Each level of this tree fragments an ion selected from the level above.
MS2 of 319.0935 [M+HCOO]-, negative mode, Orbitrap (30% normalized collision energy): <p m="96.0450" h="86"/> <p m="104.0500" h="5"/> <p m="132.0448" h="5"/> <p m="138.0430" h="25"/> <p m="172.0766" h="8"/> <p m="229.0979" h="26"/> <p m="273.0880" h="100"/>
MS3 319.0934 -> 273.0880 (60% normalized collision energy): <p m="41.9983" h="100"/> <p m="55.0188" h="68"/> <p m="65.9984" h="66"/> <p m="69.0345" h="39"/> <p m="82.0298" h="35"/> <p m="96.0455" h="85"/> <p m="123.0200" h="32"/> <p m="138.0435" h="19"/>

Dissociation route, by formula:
C15H15N2O6- -(CH2O2)-> C14H13N2O4-
{"formula": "C14H14N2O4", "smiles": "o1nc(C)c(C(=O)NCc2cccc(C(=O)O)c2)c1C"}
